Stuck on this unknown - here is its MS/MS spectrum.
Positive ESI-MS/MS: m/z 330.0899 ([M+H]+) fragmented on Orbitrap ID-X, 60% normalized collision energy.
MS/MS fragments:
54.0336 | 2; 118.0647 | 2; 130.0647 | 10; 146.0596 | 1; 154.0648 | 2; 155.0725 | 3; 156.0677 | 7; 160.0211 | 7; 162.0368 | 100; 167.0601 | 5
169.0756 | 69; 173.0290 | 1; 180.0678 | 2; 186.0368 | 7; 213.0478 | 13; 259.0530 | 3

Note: [M+H]+ assumed; M = 330.0899 - 1.0073 = 329.0826 Da.
Q: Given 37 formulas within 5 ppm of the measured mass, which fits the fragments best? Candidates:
C11H16ClN7OS +0.2 ppm, 92%
C10H16N7O2PS +0.7 ppm, 99%
C9H12FN9O2S +2.3 ppm, 100%
C16H15N3O3S -2.4 ppm, 100%
Tie-break: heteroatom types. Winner C16H15N3O3S (-2.4 ppm, RDBE 11); runner-up C9H12FN9O2S needs more element kinds.
Peak-by-peak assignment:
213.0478 C12H9N2S+, loss of C4H7NO3
130.0647 C9H8N+, loss of C7H8N2O3S
Cleaved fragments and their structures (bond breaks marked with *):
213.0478 *c1csc(-c2cc3ccccc3n2C)n1
130.0647 *c1cc2ccccc2n1C
With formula C16H15N3O3S, the structure that explains the spectrum is COC(=O)CNC(=O)c1csc(-c2cc3ccccc3n2C)n1.
